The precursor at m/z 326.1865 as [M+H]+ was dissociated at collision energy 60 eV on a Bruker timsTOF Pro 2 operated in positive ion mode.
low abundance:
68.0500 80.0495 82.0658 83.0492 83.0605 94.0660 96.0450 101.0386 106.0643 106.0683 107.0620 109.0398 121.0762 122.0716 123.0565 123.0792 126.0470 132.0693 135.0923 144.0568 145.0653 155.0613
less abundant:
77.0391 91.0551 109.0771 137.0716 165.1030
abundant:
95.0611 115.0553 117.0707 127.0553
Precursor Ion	C19H24N3O2+
Diagnostic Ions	91.0551 = benzyl/tropylium, 77.0391 = phenyl
Formula	C19H23N3O2
Groups	amide; benzene ring; pyrazole
Smiles	Cn1cc(C2OCCCC2NC(=O)C2CC2c2ccccc2)cn1
